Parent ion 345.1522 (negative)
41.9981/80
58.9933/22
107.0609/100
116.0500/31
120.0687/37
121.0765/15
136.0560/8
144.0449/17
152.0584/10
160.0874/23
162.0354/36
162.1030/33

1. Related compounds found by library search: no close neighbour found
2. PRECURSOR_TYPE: [M-H]-
3. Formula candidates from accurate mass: C14H27N4O2PS (+0.7 ppm), C13H20F6N4 (+0.8 ppm), C18H20F2N4O (-3.0 ppm), C12H25ClF2N4O3 (+3.3 ppm); 30 CHNOPSFCl formulas within 5 ppm
4. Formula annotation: C18H20F2N4O
5. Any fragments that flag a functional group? 41.9981 = cyanate
6. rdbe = 10
7. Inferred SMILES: O=C(NC(c1ccccc1)C(F)F)N1CCn2nc(C3CC3)cc2C1
8. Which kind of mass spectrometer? Orbitrap ID-X
9. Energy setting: 60% (normalized)
